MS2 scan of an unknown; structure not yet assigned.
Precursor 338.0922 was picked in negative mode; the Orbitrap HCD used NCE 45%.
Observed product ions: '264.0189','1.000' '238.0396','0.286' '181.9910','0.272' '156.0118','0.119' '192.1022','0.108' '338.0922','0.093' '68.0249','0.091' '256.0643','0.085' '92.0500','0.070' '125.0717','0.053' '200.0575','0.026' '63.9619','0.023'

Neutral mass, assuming [M-H]-: 338.0922 + 1.0073 = 339.0995 Da.
Elemental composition C13H17N5O4S (-1.9 ppm, RDBE 8), picked from 38 formulas within 5 ppm.
Explaining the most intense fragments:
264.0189 C9H6N5O3S-, loss of C4H10O
256.0643 C11H14NO4S-, loss of C2H2N4
238.0396 C8H8N5O2S-, loss of C5H8O2
192.1022 C11H14NO2-, loss of C2H2N4O2S
181.9910 C7H4NO3S-, loss of C6H12N4O
156.0118 C6H6NO2S-, loss of C7H10N4O2
68.0249 C2H2N3-, loss of C11H14N2O4S
Cleaved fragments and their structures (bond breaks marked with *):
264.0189 *C(=O)Nc1ccc(S(=O)(=O)Nn2cnnc2)cc1
256.0643 *S(=O)(=O)c1ccc(NC(=O)OCCCC)cc1
238.0396 *Nc1ccc(S(=O)(=O)Nn2cnnc2)cc1
192.1022 *c1ccc(NC(=O)OCCCC)cc1
Taken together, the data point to CCCCOC(=O)Nc1ccc(S(=O)(=O)Nn2cnnc2)cc1 (C13H17N5O4S).
